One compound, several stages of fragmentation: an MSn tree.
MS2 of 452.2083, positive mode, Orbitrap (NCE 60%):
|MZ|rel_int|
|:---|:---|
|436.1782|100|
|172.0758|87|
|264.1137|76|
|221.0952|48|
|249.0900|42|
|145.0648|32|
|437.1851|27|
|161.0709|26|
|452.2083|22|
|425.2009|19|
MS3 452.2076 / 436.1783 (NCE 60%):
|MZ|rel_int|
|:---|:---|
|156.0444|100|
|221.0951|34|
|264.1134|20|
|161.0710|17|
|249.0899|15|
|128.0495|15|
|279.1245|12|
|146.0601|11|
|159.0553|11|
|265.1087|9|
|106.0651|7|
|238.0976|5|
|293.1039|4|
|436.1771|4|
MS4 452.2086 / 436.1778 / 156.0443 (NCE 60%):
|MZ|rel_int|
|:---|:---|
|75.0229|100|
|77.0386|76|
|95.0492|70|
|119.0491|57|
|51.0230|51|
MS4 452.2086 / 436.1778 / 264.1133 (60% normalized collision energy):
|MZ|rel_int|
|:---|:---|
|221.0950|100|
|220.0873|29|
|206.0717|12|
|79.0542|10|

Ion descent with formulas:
C27H26N5O2+, minus CH4 gives C26H22N5O2+, minus C16H16N4O gives C10H6NO+
C27H26N5O2+, minus CH4 gives C26H22N5O2+, minus C10H8N2O gives C16H14N3O+
ADDUCT: [M+H]+
FORMULA: C27H25N5O2
SMILES: COc1ccc2c(Nc3cc(NC(=O)c4cccc(C(C)(C)C#N)c4)ccc3C)ncnc2c1
